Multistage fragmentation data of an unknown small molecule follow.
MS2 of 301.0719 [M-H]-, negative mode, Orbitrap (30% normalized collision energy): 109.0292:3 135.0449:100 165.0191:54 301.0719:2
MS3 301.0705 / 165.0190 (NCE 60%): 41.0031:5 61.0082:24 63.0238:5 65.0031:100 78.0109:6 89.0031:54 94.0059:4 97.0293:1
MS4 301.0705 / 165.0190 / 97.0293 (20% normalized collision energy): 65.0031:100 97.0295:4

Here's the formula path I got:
C16H13O6-, minus C8H8O2 gives C8H5O4-, minus C3O2 gives C5H5O2-
Determine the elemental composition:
C16H14O6
Compound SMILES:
COc1cc(O)c2c(c1)OC(c1cc(O)cc(O)c1)CC2=O
Which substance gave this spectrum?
Blumeatin
Reported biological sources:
Vitex agnus-castus, Dodonaea viscosa
